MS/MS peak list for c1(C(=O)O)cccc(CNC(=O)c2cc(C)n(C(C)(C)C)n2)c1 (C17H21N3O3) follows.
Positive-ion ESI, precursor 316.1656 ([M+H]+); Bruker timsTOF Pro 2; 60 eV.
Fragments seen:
Product m/z: 77.039,79.054,89.039,91.055,106.065,107.050,109.040,117.033,133.029,134.061,135.044
rel. int.: 31,12,14,10,3,27,74,4,2,3,100
label: C6H5+,C6H7+,C7H5+,C7H7+,C7H8N+,C7H7O+,C5H5N2O+,C8H5O+,C8H5O2+,C8H8NO+,C8H7O2+
